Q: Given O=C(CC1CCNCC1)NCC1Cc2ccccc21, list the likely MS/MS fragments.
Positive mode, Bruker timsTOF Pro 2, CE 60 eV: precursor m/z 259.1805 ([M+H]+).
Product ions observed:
[115.055, 100](C9H7+) [82.066, 78](C5H8N+) [91.055, 66](C7H7+) [117.070, 24](C9H9+) [80.050, 14](C5H6N+) [83.050, 6](C5H7O+) [67.042, 5](C4H5N+) [105.070, 3](C8H9+) [119.073, 3](C8H9N+) [89.040, 2](C7H5+) [65.039, 2](C5H5+)
CCS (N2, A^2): 163.5
